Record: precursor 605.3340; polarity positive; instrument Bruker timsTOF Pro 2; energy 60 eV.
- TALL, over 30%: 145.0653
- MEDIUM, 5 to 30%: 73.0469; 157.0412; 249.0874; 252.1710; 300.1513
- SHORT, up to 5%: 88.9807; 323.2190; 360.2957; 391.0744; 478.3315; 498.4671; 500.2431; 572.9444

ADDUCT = [2M+H]+
FRAGMENTS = 157.0412 C9H5N2O+, 145.0653 C10H9O+
FORMULA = C17H22N2O3
NAME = N-{2-[3-(hydroxymethyl)pyrrolidin-1-yl]-2-oxoethyl}-2,3-dihydro-1H-indene-5-carboxamide
SMILES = O=C(NCC(=O)N1CCC(CO)C1)c1ccc2c(c1)CCC2
